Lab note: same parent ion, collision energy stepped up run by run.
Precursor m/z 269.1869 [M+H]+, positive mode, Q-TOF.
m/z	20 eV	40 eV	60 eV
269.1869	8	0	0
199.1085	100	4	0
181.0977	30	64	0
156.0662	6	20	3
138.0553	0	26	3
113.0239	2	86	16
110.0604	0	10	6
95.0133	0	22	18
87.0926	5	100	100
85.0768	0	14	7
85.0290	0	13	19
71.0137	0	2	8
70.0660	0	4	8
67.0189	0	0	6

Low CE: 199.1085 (C9H15N2O3+) most intense. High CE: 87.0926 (C4H11N2+) most intense.
fragments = 199.1085 C9H15N2O3+; 181.0977 C9H13N2O2+; 156.0662 C7H10NO3+; 138.0553 C7H8NO2+; 113.0239 C5H5O3+; 110.0604 C6H8NO+; 95.0133 C5H3O2+; 87.0926 C4H11N2+
formula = C14H24N2O3
smiles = CCC(C)(C)N1CCN(C(=O)C2CC2C(=O)O)CC1
name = 2-[4-(2-methylbutan-2-yl)piperazine-1-carbonyl]cyclopropane-1-carboxylic acid
